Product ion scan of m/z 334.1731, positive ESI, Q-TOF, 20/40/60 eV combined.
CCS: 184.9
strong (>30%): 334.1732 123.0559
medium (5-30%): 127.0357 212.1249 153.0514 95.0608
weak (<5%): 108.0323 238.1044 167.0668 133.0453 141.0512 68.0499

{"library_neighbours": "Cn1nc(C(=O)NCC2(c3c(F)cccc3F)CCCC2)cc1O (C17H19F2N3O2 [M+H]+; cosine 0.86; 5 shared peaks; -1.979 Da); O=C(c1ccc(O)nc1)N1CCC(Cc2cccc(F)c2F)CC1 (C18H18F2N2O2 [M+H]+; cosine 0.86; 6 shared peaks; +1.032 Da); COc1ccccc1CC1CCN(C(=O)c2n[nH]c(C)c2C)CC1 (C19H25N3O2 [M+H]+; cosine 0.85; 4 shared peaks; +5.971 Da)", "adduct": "[M+H]+", "neutral_mass": "333.1653", "candidate_formulas": "C18H21F2N3O (+1.7 ppm), C17H26ClF2NO (-3.8 ppm), C11H26F2N3O4P (+8.8 ppm), C8H25ClFN9S (+9.6 ppm); 33 CHNOPSFCl formulas within 10 ppm", "formula": "C18H21F2N3O", "fragments": "212.1249 C12H16F2N+, 127.0357 C7H5F2+, 123.0559 C6H7N2O+", "groups": "amide; benzene ring; piperidine; pyrazole; aryl fluoride", "name": "4-[(3,5-difluorophenyl)methyl]-1-(5-ethyl-1H-pyrazole-4-carbonyl)piperidine", "smiles": "CCc1[nH]ncc1C(=O)N1CCC(Cc2cc(F)cc(F)c2)CC1"}
